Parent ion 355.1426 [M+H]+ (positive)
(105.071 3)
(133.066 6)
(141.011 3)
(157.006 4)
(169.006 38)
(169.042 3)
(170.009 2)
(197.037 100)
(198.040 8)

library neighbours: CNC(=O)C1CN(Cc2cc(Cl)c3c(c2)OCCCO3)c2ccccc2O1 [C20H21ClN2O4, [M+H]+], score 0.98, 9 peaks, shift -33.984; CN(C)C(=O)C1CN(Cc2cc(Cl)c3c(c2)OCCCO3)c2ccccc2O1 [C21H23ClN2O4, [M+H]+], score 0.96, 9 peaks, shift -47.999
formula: C17H23ClN2O4
precursor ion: C17H24ClN2O4+
smiles: C(N)(=O)CC1(O)CCCN(Cc2cc(Cl)c3c(c2)OCCCO3)C1
instrument: Bruker timsTOF Pro 2
collision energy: 40 eV
ccs: 184.8
